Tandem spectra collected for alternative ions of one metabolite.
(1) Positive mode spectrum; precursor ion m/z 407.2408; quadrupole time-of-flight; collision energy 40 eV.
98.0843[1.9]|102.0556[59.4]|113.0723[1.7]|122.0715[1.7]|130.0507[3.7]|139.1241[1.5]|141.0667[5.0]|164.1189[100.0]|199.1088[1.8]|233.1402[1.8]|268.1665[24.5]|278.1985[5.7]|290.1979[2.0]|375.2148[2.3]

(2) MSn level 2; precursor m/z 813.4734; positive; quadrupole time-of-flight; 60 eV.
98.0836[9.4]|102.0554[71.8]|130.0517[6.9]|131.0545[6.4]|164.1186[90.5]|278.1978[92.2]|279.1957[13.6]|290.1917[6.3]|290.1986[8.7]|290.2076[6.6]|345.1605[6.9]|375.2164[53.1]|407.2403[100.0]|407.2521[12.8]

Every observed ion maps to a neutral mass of 406.2335 from 407.2408 as [M+H]+, 406.2331 from 813.4734 as [2M+H]+.
Q: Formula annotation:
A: C19H30N6O4
Q: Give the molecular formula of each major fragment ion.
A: from the [M+H]+ precursor, 278.1985 C14H24N5O+, 268.1665 C13H22N3O3+, 164.1189 C9H14N3+, 141.0667 C6H9N2O2+, 102.0556 C4H8NO2+
Q: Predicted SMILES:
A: COC(=O)N(C)CC(=O)N1CCN(C2CCCN(c3cc(C)nn3C)C2=O)CC1
